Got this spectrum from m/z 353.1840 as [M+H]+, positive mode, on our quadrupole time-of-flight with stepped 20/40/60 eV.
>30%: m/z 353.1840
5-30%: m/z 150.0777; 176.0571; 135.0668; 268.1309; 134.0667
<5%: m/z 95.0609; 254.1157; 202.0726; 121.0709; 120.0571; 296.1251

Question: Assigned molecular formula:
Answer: C17H20N8O
Question: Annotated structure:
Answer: Cc1nnc2ccc(NC3CC(=O)N(C4CC4)C3c3ccnn3C)nn12
